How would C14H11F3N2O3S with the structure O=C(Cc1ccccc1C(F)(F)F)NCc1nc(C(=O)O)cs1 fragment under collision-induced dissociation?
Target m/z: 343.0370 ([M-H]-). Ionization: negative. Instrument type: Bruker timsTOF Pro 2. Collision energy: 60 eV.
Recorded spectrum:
m/z            интенсивность  отнесение
============================================
97.9948        0.11
113.0182       1.00           C4H5N2S-
145.0271       0.07           C7H4F3-
Ion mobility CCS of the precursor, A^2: 189.9
